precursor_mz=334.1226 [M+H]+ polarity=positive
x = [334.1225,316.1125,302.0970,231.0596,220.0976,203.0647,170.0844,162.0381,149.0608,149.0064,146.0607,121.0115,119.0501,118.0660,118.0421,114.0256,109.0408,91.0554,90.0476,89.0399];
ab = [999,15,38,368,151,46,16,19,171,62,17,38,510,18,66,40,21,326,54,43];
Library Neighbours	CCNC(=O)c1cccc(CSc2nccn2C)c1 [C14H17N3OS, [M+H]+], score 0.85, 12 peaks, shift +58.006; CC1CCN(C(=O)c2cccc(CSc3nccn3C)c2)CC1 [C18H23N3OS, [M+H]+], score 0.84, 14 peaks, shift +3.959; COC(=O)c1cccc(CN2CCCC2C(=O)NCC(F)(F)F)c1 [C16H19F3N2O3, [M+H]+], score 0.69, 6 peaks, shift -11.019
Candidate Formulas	C11H22F2NO6P (+0.1 ppm), C16H19N3O3S (+1.8 ppm), C11H26Cl2N3O2P (+4.1 ppm), C12H23F3NO2PS (+4.2 ppm); 68 CHNOPSFCl formulas within 10 ppm
Formula	C16H19N3O3S
Precursor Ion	C16H20N3O3S+
Fragments	231.0596 C12H11N2OS+; 119.0501 C8H7O+; 91.0554 C7H7+
Smiles	COC(=O)CCNC(=O)c1cccc(CSc2nccn2C)c1
Instrument	Bruker timsTOF Pro 2
Collision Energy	stepped 20/40/60 eV
Ccs	175.2
